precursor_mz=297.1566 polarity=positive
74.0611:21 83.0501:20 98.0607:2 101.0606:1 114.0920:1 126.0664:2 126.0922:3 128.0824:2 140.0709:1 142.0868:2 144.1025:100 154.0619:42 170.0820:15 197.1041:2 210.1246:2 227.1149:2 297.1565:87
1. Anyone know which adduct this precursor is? [M+H]+
2. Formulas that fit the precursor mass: C13H20N4O4 (+2.9 ppm), C15H27Cl2F (+6.5 ppm), C10H24N4O4S (-8.5 ppm); 22 CHNOPSFCl formulas within 10 ppm
3. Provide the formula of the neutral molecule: C13H20N4O4
4. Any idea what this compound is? N-(3-methoxy-1-methyl-1H-pyrazol-4-yl)-2,6-dioxa-9-azaspiro[4.5]decane-9-carboxamide
5. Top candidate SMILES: C1COC2(CCOC2)CN1C(=O)Nc1cn(C)nc1OC
6. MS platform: Bruker timsTOF Pro 2
7. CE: 20 eV
